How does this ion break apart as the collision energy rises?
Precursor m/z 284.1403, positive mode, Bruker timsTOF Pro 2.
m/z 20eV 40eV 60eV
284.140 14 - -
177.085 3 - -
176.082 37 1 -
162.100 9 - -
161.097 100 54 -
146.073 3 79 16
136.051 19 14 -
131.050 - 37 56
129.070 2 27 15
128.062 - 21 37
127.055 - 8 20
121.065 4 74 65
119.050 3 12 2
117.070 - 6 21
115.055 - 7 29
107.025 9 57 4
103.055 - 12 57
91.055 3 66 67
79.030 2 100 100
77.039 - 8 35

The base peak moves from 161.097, C11H13O+, at the lowest energy to 79.030, C4H3N2+, at the highest.
1. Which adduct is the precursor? [M+H]+
2. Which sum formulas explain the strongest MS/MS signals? 176.082 C9H10N3O+, 161.097 C11H13O+, 146.073 C8H8N3+, 136.051 C6H6N3O+, 131.050 C9H7O+, 129.070 C10H9+, 128.062 C10H8+, 127.055 C10H7+
3. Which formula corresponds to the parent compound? C16H17N3O2
4. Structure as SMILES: COc1ccc(C2CCN(C(=O)c3cnccn3)C2)cc1
